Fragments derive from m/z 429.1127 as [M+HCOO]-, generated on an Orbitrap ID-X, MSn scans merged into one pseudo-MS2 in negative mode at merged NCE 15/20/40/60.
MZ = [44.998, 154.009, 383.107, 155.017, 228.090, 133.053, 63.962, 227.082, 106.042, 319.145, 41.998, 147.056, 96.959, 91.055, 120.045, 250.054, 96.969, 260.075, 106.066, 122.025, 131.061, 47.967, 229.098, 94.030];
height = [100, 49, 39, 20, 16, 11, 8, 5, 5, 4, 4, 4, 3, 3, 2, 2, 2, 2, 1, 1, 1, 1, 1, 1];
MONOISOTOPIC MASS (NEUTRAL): 384.1144. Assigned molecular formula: C20H20N2O4S. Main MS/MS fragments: 383.107 C20H19N2O4S-; 155.017 C7H7O2S-; 154.009 C7H6O2S-. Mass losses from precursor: CH2O2 (formic acid from the adduct) to 383.107. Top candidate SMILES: Cc1ccc(S(=O)(=O)N(C)c2ccc(C(=O)NCc3ccco3)cc2)cc1.
